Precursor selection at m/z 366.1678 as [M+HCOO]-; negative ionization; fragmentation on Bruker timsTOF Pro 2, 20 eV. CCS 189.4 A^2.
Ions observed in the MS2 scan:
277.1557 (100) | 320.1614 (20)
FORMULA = C16H23N3O4
FRAGMENTS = 320.1614 C16H22N3O4-, 277.1557 C15H21N2O3-
RDBE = 7
SMILES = C=CCc1cc(CNC(=O)C(C)NC(N)=O)cc(OC)c1OC
